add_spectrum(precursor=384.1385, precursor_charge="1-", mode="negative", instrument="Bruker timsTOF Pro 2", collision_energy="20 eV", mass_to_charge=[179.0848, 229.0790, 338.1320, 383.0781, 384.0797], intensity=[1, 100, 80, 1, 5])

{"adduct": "[M+HCOO]-", "formula": "C16H19F2N3O3", "neutral_losses": "CH2O2 (formic acid from the adduct) to 338.1320", "groups": "urea; benzene ring", "name": "1-{[3-(difluoromethoxy)phenyl]methyl}-3-[(3,5-dimethyl-1,2-oxazol-4-yl)methyl]-3-methylurea", "smiles": "Cc1noc(C)c1CN(C)C(=O)NCc1cccc(OC(F)F)c1"}
